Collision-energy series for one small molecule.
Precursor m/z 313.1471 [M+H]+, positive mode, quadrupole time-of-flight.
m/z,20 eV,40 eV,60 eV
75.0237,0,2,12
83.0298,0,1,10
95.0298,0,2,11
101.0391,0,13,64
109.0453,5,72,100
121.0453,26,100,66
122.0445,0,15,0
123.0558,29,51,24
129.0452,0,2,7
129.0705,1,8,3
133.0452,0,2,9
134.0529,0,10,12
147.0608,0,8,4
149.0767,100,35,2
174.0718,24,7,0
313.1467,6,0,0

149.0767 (C10H10F+) is most intense at low collision energy but is overtaken by 109.0453 (C7H6F+) at high collision energy.
- Exercise: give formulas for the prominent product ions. 149.0767 C10H10F+; 134.0529 C9H7F+; 123.0558 C6H7N2O+; 121.0453 C8H6F+; 109.0453 C7H6F+; 101.0391 C8H5+; 95.0298 C6H4F+
- Based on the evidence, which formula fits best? C17H17FN4O
- Enter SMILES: C1(c2ccc(F)cc2)(c2noc(-c3nn(C)cc3C)n2)CCC1
